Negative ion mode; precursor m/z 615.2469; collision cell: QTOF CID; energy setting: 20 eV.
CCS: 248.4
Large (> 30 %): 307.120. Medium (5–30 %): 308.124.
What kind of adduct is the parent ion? [2M-H]-. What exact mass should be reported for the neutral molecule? 308.1273. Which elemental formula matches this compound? C17H16N4O2. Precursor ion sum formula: C34H31N8O4-.
